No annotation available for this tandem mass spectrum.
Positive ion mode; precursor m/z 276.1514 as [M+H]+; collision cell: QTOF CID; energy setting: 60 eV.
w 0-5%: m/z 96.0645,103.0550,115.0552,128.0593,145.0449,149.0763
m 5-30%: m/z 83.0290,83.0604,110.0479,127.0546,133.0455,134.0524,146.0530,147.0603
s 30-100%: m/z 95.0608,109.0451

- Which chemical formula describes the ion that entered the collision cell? C15H19FN3O+
- Do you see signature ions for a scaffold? 109.0451 = fluorobenzyl
- Candidate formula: C15H18FN3O
- RDBE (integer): 8
- What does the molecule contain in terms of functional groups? alcohol, tertiary amine, benzene ring, pyrrolidine, imidazole, aryl fluoride
- Proposed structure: c1(F)ccc(C2CC(O)CN2Cc2nccn2C)cc1
